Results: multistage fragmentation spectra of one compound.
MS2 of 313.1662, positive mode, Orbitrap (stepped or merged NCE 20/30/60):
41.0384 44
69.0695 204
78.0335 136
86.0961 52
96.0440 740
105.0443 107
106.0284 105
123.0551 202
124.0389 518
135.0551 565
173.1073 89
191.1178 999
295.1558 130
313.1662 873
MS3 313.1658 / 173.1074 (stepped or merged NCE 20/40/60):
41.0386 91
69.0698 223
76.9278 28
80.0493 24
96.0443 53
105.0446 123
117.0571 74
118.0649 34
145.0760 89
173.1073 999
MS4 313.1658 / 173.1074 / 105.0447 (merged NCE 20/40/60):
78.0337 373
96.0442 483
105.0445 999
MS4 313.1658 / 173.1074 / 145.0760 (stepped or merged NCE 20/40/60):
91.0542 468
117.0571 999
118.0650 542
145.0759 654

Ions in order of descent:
C17H21N4O2+, minus C6H8N2O2 gives C11H13N2+, minus C5H8 gives C6H5N2+
C17H21N4O2+, minus C6H8N2O2 gives C11H13N2+, minus C2H4 gives C9H9N2+
Adduct: [M+H]+
Formula: C17H20N4O2
Smiles: O=C(NCCCCCNC(=O)c1ccccn1)c1ccccn1
